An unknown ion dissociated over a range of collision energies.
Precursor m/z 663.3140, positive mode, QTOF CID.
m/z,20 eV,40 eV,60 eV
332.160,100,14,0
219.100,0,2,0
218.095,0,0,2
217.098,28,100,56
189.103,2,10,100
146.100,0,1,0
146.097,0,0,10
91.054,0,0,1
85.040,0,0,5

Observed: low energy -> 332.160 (C17H22N3O4+) base peak; high energy -> 189.103 (C11H13N2O+) base peak.
1. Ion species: [2M+H]+
2. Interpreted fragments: 332.160 C17H22N3O4+, 217.098 C12H13N2O2+, 189.103 C11H13N2O+
3. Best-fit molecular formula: C17H21N3O4
4. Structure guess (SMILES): O=C(O)C1CCCN1C(=O)CN1CCC(c2ccccc2)NC1=O
